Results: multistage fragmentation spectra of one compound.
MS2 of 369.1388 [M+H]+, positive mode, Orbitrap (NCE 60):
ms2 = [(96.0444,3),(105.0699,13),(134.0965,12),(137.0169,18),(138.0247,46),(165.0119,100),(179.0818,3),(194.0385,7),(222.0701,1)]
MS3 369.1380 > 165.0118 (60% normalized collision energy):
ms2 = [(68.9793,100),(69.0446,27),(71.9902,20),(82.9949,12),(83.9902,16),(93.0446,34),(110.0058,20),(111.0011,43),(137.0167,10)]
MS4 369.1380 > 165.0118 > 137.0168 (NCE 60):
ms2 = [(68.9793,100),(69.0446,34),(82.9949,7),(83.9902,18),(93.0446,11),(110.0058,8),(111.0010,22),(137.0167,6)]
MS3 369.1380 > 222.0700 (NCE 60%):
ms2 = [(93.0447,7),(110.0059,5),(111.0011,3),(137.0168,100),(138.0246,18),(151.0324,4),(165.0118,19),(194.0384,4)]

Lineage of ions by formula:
C19H21N4O2S+ -(C12H16N2O)-> C7H5N2OS+ -(CO)-> C6H5N2S+
C19H21N4O2S+ -(C9H9NO)-> C10H12N3OS+
Q: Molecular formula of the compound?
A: C19H20N4O2S
Q: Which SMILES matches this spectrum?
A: O=C1NCCCN(C(=O)Cc2csc3nccn23)C1Cc1ccccc1
